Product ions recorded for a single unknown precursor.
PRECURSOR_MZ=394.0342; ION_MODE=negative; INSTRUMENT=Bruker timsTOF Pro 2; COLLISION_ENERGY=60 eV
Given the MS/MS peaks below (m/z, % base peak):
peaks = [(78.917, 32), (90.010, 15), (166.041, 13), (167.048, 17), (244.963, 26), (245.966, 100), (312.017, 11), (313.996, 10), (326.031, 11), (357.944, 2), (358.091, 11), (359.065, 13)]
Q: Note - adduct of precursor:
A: [M+Cl]-
Q: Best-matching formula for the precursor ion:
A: C17H18BrClN3O-
Q: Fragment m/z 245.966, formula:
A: C10H5BrN3-
Q: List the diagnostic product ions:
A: 78.917 = bromide
Q: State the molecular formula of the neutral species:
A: C17H18BrN3O
Q: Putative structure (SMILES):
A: CC1(C)CC(Nc2c(C#N)cnc3c(Br)cccc23)CCO1
Q: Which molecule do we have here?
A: 8-bromo-4-[(2,2-dimethyloxan-4-yl)amino]quinoline-3-carbonitrile
